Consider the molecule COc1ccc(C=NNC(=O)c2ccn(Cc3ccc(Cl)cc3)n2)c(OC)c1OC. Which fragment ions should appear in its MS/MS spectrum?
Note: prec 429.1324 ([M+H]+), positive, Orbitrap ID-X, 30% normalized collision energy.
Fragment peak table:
125.015, int 100.0 <C7H6Cl+>
167.070, int 11.2 <C9H11O3+>
179.058, int 15.7
194.081, int 34.7 <C10H12NO3+>
219.032, int 77.3 <C11H8ClN2O+>
236.059, int 11.2 <C11H11ClN3O+>
237.043, int 51.0
429.133, int 53.2 <C21H22ClN4O4+>
